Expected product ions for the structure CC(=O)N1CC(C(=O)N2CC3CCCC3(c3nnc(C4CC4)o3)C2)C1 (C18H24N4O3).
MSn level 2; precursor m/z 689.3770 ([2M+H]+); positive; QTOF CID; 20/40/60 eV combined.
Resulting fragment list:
above 30% of base peak: m/z 232.1453 [C13H18N3O+]	345.1928 [C18H25N4O3+]
5-30%: m/z 220.1450 [C12H18N3O+]	274.1555 [C15H20N3O2+]	304.1662
below 5%: m/z 286.1552 [C16H20N3O2+]
